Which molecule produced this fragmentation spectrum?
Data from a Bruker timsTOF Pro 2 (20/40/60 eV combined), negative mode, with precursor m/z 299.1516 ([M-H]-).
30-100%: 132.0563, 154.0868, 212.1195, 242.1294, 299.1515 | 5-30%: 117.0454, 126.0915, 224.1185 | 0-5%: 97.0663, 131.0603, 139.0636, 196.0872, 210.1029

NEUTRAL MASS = 300.1586
PRECURSOR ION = C16H19N4O2-
FRAGMENTS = 242.1294 C14H16N3O-; 224.1185 C14H14N3-; 212.1195 C13H14N3-; 154.0868 C8H12NO2-; 132.0563 C7H6N3-; 126.0915 C7H12NO-; 117.0454 C7H5N2-; 97.0663 C6H9O-
FORMULA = C16H20N4O2
RDBE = 9
GROUPS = amide; nitrile; pyridine; pyrrolidine
SMILES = CNC(=O)C12CCOCC1CN(c1cc(C)ncc1C#N)C2
